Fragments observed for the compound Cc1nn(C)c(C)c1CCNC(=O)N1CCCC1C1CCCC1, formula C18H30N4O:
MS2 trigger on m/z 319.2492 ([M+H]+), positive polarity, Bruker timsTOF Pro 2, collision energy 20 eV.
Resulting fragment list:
ProductMz | 319.250 | 180.114 | 166.124 | 140.144 | 138.128 | 137.108
RA | 0.93 | 0.04 | 1.00 | 0.09 | 0.03 | 0.09
CCS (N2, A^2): 175.3
